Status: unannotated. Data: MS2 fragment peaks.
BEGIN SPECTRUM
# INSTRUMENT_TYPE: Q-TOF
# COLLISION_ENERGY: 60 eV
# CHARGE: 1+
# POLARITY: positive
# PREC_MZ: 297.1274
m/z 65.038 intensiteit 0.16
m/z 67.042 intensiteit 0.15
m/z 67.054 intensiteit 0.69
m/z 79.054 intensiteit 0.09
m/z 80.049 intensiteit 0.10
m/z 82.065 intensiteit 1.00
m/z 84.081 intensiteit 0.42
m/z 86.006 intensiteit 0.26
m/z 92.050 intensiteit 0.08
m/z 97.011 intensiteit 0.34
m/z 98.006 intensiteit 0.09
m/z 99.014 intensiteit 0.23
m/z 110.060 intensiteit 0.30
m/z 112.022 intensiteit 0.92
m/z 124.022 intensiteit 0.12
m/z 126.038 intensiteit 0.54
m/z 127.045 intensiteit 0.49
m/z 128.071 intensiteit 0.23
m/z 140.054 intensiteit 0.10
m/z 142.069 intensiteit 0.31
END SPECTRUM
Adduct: [M+H]+
Neutral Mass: 296.1195
Formula: C14H20N2O3S
Rdbe: 6
Groups: carboxylic acid, amide, piperidine, thiazole
Smiles: CC(C)(C)c1ncsc1C(=O)N1CCC(C(=O)O)CC1
Name: 1-(4-tert-butyl-1,3-thiazole-5-carbonyl)piperidine-4-carboxylic acid
